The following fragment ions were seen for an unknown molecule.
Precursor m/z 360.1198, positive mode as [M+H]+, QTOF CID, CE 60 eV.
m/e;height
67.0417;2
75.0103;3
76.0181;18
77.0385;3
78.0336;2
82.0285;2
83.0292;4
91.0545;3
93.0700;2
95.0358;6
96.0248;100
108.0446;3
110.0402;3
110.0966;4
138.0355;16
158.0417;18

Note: [M+H]+ assumed; M = 360.1198 - 1.0073 = 359.1125 Da.
A 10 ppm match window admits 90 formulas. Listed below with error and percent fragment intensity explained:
C15H17ClF3N5 +0.2 ppm, 100%
C23H15F2NO +1.0 ppm, 100%
C15H19F2N3O3S +2.8 ppm, 100%
The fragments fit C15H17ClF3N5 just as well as C15H19F2N3O3S, but the true formula is C15H19F2N3O3S (+2.8 ppm, RDBE 7).
Fragment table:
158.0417 C7H6F2NO+, loss of C8H14N2O2S
138.0355 C7H5FNO+, loss of C8H15FN2O2S
110.0966 C7H12N+, loss of C8H8F2N2O3S
95.0358 C5H5NO+, loss of C10H15F2N2O2S
76.0181 C5H2N+, loss of C10H18F2N2O3S
Candidate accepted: N#CC1(CNS(=O)(=O)c2cccnc2OCC(F)F)CCCCC1, C15H19F2N3O3S.
